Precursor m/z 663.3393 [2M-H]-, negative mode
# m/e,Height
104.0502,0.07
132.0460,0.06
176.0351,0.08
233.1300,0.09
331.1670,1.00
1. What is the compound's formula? C18H24N2O4
2. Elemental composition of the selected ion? C36H47N4O8-
3. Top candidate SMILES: O=C(O)c1cccc(CNC(=O)N2CCC(OC3CCC3)CC2)c1
4. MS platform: Bruker timsTOF Pro 2
5. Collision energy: stepped 20/40/60 eV
6. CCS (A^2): 257.6
